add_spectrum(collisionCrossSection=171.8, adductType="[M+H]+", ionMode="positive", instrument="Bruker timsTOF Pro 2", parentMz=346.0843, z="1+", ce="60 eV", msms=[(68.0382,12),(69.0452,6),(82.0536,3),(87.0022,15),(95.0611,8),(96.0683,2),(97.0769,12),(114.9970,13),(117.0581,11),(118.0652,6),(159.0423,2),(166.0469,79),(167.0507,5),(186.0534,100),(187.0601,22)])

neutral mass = 345.0759
formula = C14H14F3N3O2S
rdbe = 8
groups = aniline nitrogen; sulfonamide; benzene ring; imidazole; trifluoromethyl
smiles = CCn1cncc1S(=O)(=O)N1CCc2c1cccc2C(F)(F)F
